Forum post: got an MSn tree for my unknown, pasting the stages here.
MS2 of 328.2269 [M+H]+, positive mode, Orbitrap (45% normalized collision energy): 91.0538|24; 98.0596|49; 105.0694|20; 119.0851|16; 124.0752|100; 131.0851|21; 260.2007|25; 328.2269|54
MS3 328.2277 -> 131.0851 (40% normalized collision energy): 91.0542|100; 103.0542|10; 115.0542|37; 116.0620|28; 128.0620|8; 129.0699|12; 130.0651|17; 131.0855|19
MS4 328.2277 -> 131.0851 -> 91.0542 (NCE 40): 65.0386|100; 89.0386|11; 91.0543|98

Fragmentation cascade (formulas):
C21H30NO2+ -(C11H19NO2)-> C10H11+ -(C3H4)-> C7H7+
{"formula": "C21H29NO2", "name": "Norelgestromin", "smiles": "C#CC1(O)CCC2C3CCC4=CC(=NO)CCC4C3CCC21CC"}
